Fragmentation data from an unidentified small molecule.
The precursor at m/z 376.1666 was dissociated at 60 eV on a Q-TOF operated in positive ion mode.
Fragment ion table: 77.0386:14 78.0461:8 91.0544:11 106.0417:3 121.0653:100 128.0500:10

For [M+H]+ the neutral molecule weighs 376.1666 - 1.0073 = 375.1593.
Mass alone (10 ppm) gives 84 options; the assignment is C22H21N3O3, error +2.8 ppm, RDBE 14.
Key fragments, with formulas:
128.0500 C9H6N+, loss of C13H16N2O3
121.0653 C8H9O+, loss of C14H13N3O2; methoxybenzyl
91.0544 C7H7+, loss of C15H15N3O3; benzyl/tropylium
78.0461 C6H6+, loss of C16H16N3O3
77.0386 C6H5+, loss of C16H17N3O3; phenyl
Substructures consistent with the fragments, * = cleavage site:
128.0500 *c1nccc2ccccc12
121.0653 *Cc1ccc(OC)cc1
91.0544 *Cc1ccc(*)cc1
78.0461 *c1ccc(*)cc1
It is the C22H21N3O3 compound drawn as COc1ccc(CN2CCC(NC(=O)c3nccc4ccccc34)C2=O)cc1.
Remember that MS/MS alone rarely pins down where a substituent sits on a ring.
